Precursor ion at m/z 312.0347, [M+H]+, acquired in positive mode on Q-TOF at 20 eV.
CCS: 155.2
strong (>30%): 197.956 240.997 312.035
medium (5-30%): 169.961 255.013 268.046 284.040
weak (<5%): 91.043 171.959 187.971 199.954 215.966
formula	C12H14BrN3O2
smiles	Cc1ccc(Br)c(C(=O)N2CCN(C)C(=O)C2)n1
